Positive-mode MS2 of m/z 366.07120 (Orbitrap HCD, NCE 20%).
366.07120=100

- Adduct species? [M+H-H2O]+
- Candidate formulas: C10H23ClNO10P (-0.8 ppm), C16H15F2N3O4S (-1.7 ppm), C20H7F2N7 (+3.6 ppm); 82 CHNOPSFCl formulas within 5 ppm
- Best-fit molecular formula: C16H15F2N3O4S
